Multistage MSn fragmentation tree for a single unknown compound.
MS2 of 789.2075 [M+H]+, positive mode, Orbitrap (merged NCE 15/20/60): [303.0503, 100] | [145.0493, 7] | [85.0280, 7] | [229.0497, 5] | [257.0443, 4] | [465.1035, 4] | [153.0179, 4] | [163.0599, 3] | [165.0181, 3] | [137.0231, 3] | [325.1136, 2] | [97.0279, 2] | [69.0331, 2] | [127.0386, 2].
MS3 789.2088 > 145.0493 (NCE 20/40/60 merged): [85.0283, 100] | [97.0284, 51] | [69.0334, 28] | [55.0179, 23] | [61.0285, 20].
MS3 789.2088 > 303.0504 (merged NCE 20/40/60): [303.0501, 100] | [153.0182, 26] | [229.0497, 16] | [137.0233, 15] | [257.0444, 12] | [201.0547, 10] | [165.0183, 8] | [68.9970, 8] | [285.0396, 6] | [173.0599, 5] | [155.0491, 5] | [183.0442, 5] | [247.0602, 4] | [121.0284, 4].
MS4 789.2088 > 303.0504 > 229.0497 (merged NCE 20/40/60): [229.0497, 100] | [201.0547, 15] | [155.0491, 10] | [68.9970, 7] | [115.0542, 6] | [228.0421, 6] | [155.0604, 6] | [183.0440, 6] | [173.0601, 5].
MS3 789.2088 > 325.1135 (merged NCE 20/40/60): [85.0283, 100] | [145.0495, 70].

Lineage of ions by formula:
C33H41O22+ -(C27H32O18)-> C6H9O4+
C33H41O22+ -(C18H30O15)-> C15H11O7+
C33H41O22+ -(C21H20O12)-> C12H21O10+
{"formula": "C33H40O22", "np_class": "Shikimates and Phenylpropanoids > Flavonoids", "smiles": "O=c1c(OC2OC(CO)C(O)C(O)C2OC2OC(CO)C(O)C(O)C2OC2OC(CO)C(O)C(O)C2O)c(-c2ccc(O)c(O)c2)oc2cc(O)cc(O)c12"}
